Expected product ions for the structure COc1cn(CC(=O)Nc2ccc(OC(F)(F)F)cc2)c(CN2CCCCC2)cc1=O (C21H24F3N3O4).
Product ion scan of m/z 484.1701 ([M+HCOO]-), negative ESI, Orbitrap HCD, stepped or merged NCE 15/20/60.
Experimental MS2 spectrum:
- 84.991=14
- 122.025=7
- 123.033=2
- 124.041=4
- 136.040=6
- 137.048=3
- 138.056=14
- 162.020=29
- 176.033=18
- 177.043=6
- 191.118=2
- 205.098=2
- 206.106=50
- 220.122=3
- 221.130=39
- 235.145=3
- 246.101=66
- 261.124=21
- 438.164=100
